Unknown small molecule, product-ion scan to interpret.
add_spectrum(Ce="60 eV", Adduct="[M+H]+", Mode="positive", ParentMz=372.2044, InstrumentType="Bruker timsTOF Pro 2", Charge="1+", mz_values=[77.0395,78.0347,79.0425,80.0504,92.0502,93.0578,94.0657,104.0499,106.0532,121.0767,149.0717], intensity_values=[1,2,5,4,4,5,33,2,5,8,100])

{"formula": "C19H25N5O3", "smiles": "CN(C)c1ccc(C(=O)N2CCCCC2c2nnc(C3CCCO3)o2)cn1"}
